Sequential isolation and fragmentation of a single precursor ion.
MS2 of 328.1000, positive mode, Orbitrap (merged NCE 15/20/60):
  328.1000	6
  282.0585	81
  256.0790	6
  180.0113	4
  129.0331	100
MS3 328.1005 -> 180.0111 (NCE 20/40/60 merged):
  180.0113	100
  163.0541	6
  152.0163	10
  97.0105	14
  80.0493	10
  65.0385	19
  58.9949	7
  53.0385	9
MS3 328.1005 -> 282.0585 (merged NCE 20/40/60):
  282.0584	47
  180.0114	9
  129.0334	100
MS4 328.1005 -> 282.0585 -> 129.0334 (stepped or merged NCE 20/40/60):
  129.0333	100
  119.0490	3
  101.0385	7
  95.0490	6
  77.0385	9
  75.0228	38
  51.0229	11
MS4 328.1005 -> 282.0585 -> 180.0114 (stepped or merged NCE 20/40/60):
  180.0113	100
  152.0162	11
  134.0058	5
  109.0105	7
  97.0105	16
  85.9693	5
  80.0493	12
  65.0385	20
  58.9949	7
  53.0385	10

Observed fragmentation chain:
C18H18NO3S+ -(C10H12O)-> C8H6NO2S+
C18H18NO3S+ -(C2H6O)-> C16H12NO2S+ -(C7H7NOS)-> C9H5O+
C18H18NO3S+ -(C2H6O)-> C16H12NO2S+ -(C8H6)-> C8H6NO2S+
ADDUCT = [M+H]+
FORMULA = C18H17NO3S
SMILES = CCOC(=O)c1c(NC(=O)C#Cc2ccccc2)sc(C)c1C
